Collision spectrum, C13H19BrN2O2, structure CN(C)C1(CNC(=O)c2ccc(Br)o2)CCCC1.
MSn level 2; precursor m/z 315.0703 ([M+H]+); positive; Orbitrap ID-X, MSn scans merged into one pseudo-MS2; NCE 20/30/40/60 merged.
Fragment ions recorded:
315.0708; 0.46 "C13H20BrN2O2+" / 270.0128; 0.70 "C11H13BrNO2+" / 201.9498; 0.33 "C6H5BrNO2+" / 189.9498; 0.22 "C5H5BrNO2+" / 172.9233; 1.00 "C5H2BrO2+" / 116.9334; 0.35 "C3H2Br+" / 81.0697; 0.40 "C6H9+" / 79.0540; 0.12 "C6H7+" / 66.0099; 0.20 "C4H2O+" / 53.0022; 0.04 / 46.0651; 0.30 "C2H8N+"
